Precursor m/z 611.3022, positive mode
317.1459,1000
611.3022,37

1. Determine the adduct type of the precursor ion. [2M+Na]+
2. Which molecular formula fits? C13H21F3N2O2
3. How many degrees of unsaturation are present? 3
4. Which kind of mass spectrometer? Bruker timsTOF Pro 2
5. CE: 20 eV
6. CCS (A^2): 231.9
